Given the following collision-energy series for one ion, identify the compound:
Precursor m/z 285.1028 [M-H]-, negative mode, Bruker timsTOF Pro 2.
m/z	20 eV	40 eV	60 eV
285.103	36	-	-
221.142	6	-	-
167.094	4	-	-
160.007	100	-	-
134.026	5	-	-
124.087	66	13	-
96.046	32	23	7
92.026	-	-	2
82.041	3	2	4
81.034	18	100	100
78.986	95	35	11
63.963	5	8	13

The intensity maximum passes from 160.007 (C5H6NO3S-) at low energy to 81.034 (C5H5O-) at high energy.
Fragment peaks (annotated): 160.007 C5H6NO3S-, 124.087 C6H10N3-, 96.046 C5H6NO-, 81.034 C5H5O-, 78.986 CH3O2S-, 63.963 O2S-. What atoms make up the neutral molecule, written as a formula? C11H18N4O3S. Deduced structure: CC(C)n1ccc(NC(=O)NC2CCS(=O)(=O)C2)n1.
